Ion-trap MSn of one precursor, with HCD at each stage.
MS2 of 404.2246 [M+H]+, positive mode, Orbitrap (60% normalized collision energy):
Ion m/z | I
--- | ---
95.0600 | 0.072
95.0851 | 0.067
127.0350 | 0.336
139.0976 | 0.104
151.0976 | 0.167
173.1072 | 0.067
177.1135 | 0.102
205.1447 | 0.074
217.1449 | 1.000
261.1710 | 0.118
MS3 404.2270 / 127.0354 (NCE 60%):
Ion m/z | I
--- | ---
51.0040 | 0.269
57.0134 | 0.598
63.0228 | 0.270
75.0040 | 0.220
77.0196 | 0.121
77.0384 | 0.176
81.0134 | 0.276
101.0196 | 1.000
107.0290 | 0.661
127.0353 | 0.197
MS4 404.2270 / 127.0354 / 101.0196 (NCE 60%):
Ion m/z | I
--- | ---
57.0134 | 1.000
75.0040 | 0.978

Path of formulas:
C21H28F2N5O+, minus C14H23N5O gives C7H5F2+, minus C2H2 gives C5H3F2+
Q: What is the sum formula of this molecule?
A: C21H27F2N5O
Q: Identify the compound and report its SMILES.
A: CCNc1cc(N2CCCC(CCC(=O)NCc3cc(F)cc(F)c3)C2)ncn1
